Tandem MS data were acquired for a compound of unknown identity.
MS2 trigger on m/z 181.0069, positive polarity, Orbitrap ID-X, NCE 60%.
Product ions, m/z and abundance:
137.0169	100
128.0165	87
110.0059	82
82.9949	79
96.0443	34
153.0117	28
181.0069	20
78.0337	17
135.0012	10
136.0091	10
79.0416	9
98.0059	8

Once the [M+H]+ adduct is accounted for, M = 181.0069 - 1.0073 = 179.9996 Da.
5 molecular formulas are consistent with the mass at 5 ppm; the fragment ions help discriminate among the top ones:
C7HF5 -1.2 ppm, 0%
C7H4N2O2S +1.5 ppm, 74%
C4H5FN2O3S -4.8 ppm, 19%
m/z 137.0169 -> C6H5N2S+ (from C7H4N2O2S); no match within C4H5FN2O3S.
The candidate C7H4N2O2S wins on explained fragment intensity; error +1.5 ppm, RDBE 7.
Proposed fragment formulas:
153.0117 C6H5N2OS+, loss of carbon monoxide (CO)
137.0169 C6H5N2S+, loss of carbon dioxide (CO2)
136.0091 C6H4N2S+, loss of CHO2
135.0012 C6H3N2S+, loss of formic acid (or H2O + CO) (CH2O2)
Cleaved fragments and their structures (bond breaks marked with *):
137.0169 *c1ccnc2ncsc12
136.0091 *c1ccnc2ncsc12
135.0012 *c1ccnc2ncsc12
Verdict: O=C(O)c1ccnc2ncsc12 (formula C7H4N2O2S).
